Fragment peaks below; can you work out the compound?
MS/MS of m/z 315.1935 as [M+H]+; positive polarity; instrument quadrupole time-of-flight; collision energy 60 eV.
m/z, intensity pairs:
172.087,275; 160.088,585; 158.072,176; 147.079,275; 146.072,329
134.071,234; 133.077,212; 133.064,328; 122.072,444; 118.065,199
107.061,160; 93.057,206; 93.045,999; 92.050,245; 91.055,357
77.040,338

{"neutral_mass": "314.1855", "precursor_ion": "C16H23N6O+", "formula": "C16H22N6O", "smiles": "COCc1n[nH]c(C2CN(c3nccnc3C)CC2C2CC2)n1"}
